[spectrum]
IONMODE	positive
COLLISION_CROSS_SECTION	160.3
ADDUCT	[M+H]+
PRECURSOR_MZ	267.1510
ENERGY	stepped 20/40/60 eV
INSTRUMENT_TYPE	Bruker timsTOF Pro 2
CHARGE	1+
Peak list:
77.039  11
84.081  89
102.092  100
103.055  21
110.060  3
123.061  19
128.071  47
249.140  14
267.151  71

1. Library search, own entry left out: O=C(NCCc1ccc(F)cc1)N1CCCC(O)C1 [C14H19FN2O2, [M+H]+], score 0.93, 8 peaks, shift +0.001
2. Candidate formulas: C7H19FN8S (-0.1 ppm), C14H19FN2O2 (+2.5 ppm), C13H24ClFO2 (-4.4 ppm); 12 CHNOPSFCl formulas within 10 ppm
3. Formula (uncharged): C14H19FN2O2
4. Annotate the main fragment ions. 128.071 C6H10NO2+, 123.061 C8H8F+, 103.055 C8H7+, 102.092 C5H12NO+, 84.081 C5H10N+
5. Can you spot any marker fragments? 84.081 = tetrahydropyridinium (piperidine type), 77.039 = phenyl
6. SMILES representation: O=C(NCCc1ccc(F)cc1)N1CCC(O)CC1
7. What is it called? N-[2-(4-fluorophenyl)ethyl]-4-hydroxypiperidine-1-carboxamide
